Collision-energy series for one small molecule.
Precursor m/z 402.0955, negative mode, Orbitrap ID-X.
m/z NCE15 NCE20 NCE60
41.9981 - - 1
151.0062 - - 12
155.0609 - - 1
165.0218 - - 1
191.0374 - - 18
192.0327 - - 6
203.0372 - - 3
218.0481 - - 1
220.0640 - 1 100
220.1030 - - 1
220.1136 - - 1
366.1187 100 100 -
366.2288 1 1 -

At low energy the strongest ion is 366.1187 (C18H19ClF2N3O-), but at high energy 220.0640 (C11H11ClN3-) outgrows it.
Q: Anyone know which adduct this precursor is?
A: [M+Cl]-
Q: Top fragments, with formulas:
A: 366.1187 C18H19ClF2N3O-; 220.0640 C11H11ClN3-; 191.0374 C10H8ClN2-; 151.0062 C7H4ClN2-
Q: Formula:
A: C18H20ClF2N3O
Q: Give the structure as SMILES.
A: O=C(C1CCC(F)(F)CC1)N1CCCC1c1nc2ccc(Cl)cc2[nH]1
